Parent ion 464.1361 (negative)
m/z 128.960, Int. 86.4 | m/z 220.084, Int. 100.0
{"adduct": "[M+Cl]-", "formula": "C23H22F3N3O2", "precursor_ion": "C23H22ClF3N3O2-", "smiles": "O=C(c1ccc(-n2ccc(C(F)(F)F)n2)cc1)N1CCC(C(O)c2ccccc2)CC1", "instrument": "Orbitrap ID-X", "collision_energy": "NCE 15/20/60 merged"}
